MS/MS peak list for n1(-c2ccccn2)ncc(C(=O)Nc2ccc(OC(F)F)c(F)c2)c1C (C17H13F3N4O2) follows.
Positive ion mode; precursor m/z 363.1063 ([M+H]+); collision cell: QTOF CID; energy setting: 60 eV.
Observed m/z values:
Big peaks	78.0342 [C5H4N+]	145.0406	186.0671
Mid-size peaks	117.0580	119.0610	126.0359	131.0618	158.0721
Small peaks	92.0499 [C6H6N+]	105.0455	117.0450	130.0659	160.0876
